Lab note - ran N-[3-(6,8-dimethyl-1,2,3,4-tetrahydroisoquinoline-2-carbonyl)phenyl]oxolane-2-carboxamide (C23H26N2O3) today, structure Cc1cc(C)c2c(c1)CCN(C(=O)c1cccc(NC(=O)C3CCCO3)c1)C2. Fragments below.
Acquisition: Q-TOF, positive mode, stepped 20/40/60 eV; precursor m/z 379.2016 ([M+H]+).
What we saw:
s [above 30% of base peak]:
218.0823 [C12H12NO3+],379.2023 [C23H27N2O3+]
m [5-30%]:
120.0451 [C7H6NO+],190.0872 [C11H12NO2+],281.1659 [C18H21N2O+]
w [below 5%]:
71.0494 [C4H7O+],92.0498 [C6H6N+],144.0815 [C10H10N+]
Ion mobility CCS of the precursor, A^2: 201.7
